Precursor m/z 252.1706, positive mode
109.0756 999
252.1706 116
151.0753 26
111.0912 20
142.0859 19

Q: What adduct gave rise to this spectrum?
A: [M+H]+
Q: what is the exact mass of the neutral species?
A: 251.1634
Q: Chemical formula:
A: C13H21N3O2
Q: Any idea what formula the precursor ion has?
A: C13H22N3O2+
Q: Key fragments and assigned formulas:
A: 109.0756 C6H9N2+
Q: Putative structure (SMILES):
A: Cc1cc(CN2CCC(CCC(=O)O)C2)n(C)n1
Q: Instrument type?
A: Orbitrap ID-X
Q: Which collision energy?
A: NCE 20
